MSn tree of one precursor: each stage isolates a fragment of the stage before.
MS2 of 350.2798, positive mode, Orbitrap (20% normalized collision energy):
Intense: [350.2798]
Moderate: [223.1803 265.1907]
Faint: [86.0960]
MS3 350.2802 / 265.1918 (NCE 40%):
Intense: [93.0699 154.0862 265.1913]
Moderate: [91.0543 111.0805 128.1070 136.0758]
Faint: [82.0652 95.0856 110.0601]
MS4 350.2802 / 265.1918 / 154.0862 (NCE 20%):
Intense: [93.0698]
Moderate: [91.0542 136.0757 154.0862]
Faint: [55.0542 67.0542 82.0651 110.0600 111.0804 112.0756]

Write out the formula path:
C20H36N3O2+, minus C5H11N gives C15H25N2O2+, minus C7H13N gives C8H12NO2+
1. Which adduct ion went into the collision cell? [M+H]+
2. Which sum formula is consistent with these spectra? C20H35N3O2
3. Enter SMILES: O=C(NCC1(N2CCCCC2)CCCCC1)N1C2CCC1CC(O)C2
